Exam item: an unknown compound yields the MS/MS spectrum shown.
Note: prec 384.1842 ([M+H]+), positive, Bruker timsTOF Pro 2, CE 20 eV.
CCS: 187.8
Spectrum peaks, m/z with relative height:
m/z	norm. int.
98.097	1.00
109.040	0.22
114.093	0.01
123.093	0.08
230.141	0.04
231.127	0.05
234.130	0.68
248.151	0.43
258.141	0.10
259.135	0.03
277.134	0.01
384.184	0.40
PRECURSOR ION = C20H23FN5O2+
FORMULA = C20H22FN5O2
GROUPS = amide; benzene ring; pyrazole; aryl fluoride
SMILES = c1(-c2nc(C3CCCCCN3C(=O)Cc3cccc(F)c3)no2)cnn(C)c1
